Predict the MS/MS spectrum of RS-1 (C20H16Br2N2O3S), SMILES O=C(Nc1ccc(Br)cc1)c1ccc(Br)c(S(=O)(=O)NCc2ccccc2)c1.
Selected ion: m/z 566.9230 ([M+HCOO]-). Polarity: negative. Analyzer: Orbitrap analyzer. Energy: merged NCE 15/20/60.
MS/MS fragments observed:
over 30%: 78.918; 520.916. up to 5%: 64.970.
